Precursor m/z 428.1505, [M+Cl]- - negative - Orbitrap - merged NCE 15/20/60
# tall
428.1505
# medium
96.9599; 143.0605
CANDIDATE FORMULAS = C15H29Cl2N7O (+0.1 ppm), C14H29F2NO9 (+0.2 ppm), C20H28ClN3O3 (-2.1 ppm), C19H25F2N5S (+3.1 ppm); 43 CHNOPSFCl formulas within 5 ppm
FORMULA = C20H28ClN3O3
RDBE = 8
GROUPS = amide; urea; benzene ring; aryl chloride
SMILES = CC(=O)N1CCN(C(=O)NCCc2ccc(Cl)cc2)CCC12CCOCC2
